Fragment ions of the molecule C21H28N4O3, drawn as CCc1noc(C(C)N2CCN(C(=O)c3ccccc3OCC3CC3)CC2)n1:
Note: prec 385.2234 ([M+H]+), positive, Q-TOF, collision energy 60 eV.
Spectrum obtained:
major (above 30% of base peak): 113.1076	121.0286
moderate (5-30%): 84.0810	91.0546	93.0336	133.0289	70.0653	84.0682
